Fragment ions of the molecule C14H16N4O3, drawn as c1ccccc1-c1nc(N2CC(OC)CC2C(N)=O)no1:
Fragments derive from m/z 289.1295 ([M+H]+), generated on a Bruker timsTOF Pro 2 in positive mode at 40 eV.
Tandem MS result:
strong (>30%): 105.0339
medium (5-30%): 77.0387 [C6H5+] 212.0827 [C12H10N3O+]
weak (<5%): 244.1084 [C13H14N3O2+]
CCS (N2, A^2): 163.5
